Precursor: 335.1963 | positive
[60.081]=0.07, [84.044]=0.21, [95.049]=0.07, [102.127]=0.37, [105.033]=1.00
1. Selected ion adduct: [M+H]+
2. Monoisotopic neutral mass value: 334.1893
3. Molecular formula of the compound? C18H26N2O4
4. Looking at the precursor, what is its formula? C18H27N2O4+
5. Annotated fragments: 105.033 C7H5O+; 102.127 C6H16N+; 95.049 C6H7O+; 84.044 C4H6NO+; 60.081 C3H10N+
6. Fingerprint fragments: 105.033 = benzoyl
7. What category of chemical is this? Amino acids, peptides, and analogues
8. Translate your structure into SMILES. CCCN(CCC)C(=O)C(CCC(=O)O)NC(=O)c1ccccc1
9. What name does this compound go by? proglumide
10. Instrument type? Orbitrap ID-X
11. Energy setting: 60% (normalized)
